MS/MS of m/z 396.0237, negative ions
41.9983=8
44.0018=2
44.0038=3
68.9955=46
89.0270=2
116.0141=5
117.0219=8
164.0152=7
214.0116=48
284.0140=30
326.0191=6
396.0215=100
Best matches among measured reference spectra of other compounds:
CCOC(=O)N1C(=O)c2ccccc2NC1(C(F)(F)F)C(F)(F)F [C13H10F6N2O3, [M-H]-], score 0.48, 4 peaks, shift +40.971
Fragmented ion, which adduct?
[M-H]-
Computed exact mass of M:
397.0304
Predicted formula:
C16H10ClF6NO2
Total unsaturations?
9
Detected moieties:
amide, alcohol, benzene ring, trifluoromethyl, aryl chloride
What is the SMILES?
O=C(Nc1ccc(C(O)(C(F)(F)F)C(F)(F)F)cc1)c1ccccc1Cl
MS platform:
Orbitrap ID-X, MSn scans merged into one pseudo-MS2
Energy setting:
NCE 20/40/45/60 merged
